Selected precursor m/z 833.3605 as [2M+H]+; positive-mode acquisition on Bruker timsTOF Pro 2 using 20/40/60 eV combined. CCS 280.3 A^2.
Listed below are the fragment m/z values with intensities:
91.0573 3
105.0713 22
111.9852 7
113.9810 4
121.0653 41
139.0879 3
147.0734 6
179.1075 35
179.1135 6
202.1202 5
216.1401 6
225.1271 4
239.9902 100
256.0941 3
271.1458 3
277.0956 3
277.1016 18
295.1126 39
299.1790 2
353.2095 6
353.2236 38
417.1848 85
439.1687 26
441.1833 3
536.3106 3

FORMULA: C22H28N2O4S
FRAGMENTS: 121.0653 C8H9O+; 105.0713 C8H9+
RDBE: 10
GROUPS: amide; methoxy; sulfonamide; benzene ring; piperidine
SMILES: COc1ccc(CNC(=O)C2CCN(S(=O)(=O)Cc3ccccc3C)CC2)cc1
